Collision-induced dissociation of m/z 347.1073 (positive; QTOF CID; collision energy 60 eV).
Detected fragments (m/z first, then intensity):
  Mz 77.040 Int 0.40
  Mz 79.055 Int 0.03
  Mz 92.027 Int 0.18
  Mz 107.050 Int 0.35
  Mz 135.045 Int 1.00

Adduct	[M+H]+
Formula	C17H18N2O4S
Smiles	COc1ccc(C(=O)Nc2cccc3c2CCN3S(C)(=O)=O)cc1
